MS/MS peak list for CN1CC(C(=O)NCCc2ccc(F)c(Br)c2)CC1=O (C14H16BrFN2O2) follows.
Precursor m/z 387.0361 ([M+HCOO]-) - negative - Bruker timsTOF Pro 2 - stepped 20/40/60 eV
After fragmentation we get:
78.919; 0.345,
124.039; 0.030,
124.043; 0.044,
134.042; 0.022,
136.056; 0.129,
141.065; 0.027,
312.014; 0.025,
341.029; 1.000
